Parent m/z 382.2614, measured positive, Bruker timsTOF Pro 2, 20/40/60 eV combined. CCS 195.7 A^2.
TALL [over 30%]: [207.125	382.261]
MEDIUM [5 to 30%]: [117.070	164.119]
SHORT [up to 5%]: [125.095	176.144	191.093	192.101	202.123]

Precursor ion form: [M+H]+
Q: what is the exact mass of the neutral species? 381.2529
Formula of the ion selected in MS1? C22H32N5O+
Key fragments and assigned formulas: 207.125 C10H15N4O+, 192.101 C9H12N4O+, 176.144 C12H18N+, 164.119 C9H14N3+, 117.070 C9H9+
Q: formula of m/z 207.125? C10H15N4O+
What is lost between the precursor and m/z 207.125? C12H17N
Top-ranked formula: C22H31N5O
Number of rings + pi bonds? 10
Does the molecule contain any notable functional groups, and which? urea, benzene ring
Structure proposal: CC(C)c1nc2n(n1)CC(NC(=O)N1CCc3ccccc3C(C)(C)C1)CC2
